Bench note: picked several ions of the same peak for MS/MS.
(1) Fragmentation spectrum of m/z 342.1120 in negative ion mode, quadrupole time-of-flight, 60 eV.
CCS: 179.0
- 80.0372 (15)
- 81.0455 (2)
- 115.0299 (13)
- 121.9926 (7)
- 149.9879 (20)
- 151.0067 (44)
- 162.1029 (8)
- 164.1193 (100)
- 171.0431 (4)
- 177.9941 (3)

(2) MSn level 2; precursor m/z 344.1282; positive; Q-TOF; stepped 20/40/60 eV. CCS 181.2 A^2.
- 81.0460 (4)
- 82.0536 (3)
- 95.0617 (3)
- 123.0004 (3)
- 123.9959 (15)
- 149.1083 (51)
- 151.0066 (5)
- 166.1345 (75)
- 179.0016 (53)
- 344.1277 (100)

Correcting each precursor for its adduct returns 343.1193 from 342.1120 as [M-H]-; 343.1209 from 344.1282 as [M+H]+.
FORMULA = C17H18ClN5O
FRAGMENTS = from the [M+H]+ precursor, 179.0016 C8H4ClN2O+, 166.1345 C9H16N3+, 151.0066 C7H4ClN2+, 82.0536 C4H6N2+, 81.0460 C4H5N2+
NAME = 5-chloro-3-{4-[(1H-imidazol-2-yl)methyl]piperidine-1-carbonyl}-1H-indazole
SMILES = O=C(c1n[nH]c2ccc(Cl)cc12)N1CCC(Cc2ncc[nH]2)CC1
